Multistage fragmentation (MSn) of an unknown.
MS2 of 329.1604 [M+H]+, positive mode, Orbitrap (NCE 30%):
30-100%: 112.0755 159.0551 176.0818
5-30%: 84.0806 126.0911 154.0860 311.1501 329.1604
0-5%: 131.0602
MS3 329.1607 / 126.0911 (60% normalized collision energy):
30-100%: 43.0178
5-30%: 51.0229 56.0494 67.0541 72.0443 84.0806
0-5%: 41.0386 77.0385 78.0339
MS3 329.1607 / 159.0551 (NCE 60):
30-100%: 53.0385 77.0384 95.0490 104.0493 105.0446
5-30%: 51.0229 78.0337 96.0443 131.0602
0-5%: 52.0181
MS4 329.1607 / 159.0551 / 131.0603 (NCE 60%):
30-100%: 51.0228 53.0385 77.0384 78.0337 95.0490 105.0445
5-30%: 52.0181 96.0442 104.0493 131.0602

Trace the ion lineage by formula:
C17H21N4O3+, minus C10H9N3O2 gives C7H12NO+
C17H21N4O3+, minus C8H14N2O2 gives C9H7N2O+, minus CO gives C8H7N2+
1. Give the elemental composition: C17H20N4O3
2. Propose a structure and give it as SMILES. CC(=O)N1CCC(C(=O)NCc2nccnc2-c2ccco2)CC1
